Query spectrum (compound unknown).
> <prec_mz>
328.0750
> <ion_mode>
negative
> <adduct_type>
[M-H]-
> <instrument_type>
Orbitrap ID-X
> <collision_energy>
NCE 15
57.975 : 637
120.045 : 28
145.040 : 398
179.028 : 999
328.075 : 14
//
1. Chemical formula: C16H15N3O3S
2. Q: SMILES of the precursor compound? COc1cccc(NC(=O)NC(=S)NC(=O)c2ccccc2)c1
